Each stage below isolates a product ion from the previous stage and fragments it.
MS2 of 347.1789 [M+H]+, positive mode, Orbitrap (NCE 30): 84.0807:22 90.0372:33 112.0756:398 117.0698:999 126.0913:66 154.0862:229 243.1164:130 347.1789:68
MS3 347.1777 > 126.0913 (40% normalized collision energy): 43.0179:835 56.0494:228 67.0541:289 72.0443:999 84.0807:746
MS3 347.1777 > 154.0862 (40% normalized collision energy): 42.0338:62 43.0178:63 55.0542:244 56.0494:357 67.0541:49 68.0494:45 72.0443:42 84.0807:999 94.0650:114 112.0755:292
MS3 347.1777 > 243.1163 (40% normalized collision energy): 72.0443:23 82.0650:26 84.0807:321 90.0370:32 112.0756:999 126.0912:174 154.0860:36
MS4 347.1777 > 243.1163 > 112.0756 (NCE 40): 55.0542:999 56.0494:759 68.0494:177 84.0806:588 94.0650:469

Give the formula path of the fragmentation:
C19H27N2O2S+ -(C12H15NOS)-> C7H12NO+
C19H27N2O2S+ -(C11H15NS)-> C8H12NO2+
C19H27N2O2S+ -(C8H8)-> C11H19N2O2S+ -(C5H9NOS)-> C6H10NO+
What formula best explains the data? C19H26N2O2S
Connectivity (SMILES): CC(=O)N1CCC(C(=O)N2CCSC(c3ccccc3)CC2)CC1
